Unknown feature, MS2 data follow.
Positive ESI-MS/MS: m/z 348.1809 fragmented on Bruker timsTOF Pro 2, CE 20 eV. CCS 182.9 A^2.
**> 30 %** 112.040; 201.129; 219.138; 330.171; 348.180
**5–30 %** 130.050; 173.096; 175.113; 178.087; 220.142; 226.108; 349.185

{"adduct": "[M+H]+", "formula": "C19H25NO5", "smiles": "CCOc1ccc(C2(CNC(=O)C3CC3C(=O)O)CCOCC2)cc1"}
